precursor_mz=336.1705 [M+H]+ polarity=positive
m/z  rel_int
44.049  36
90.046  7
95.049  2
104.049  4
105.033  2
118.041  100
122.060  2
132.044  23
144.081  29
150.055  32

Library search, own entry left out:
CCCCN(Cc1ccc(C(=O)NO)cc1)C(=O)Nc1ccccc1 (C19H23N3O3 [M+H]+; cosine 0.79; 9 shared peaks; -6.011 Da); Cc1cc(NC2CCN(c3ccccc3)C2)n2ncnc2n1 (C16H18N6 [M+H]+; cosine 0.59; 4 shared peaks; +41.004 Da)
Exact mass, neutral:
335.1634
Which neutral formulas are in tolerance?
C20H21N3O2 (-0.5 ppm), C13H26F4NO2P (-1.5 ppm), C15H24F3N3S (-3.2 ppm), C8H24F2N7O3P (-4.2 ppm); 19 CHNOPSFCl formulas within 5 ppm
Neutral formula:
C20H21N3O2
Hallmark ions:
105.033 = benzoyl
Rings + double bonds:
12
Chemical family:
N-alkylindoles
Which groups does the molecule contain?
amide; tertiary amine; benzene ring; indole
Structure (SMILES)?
CN1CCc2c(c3ccccc3n2Cc2ccc(C(=O)NO)cc2)C1
Library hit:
Tubastatin A
MS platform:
Orbitrap ID-X
Energy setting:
NCE 60%
